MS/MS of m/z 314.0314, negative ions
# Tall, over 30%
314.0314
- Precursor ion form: [M-H]-
- Mass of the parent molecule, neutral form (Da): 315.0388
- What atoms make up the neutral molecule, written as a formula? C16H13NO2S2
- MS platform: Orbitrap ID-X
- CE: NCE 20%
